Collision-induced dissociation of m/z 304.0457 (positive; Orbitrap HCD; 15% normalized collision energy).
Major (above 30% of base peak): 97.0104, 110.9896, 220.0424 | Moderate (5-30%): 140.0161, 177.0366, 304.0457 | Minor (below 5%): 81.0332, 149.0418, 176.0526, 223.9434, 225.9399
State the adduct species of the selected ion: [M+H]+
Molecular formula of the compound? C15H13NO2S2
Tentative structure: O=C(c1ccsc1)N(Cc1ccoc1)Cc1cccs1
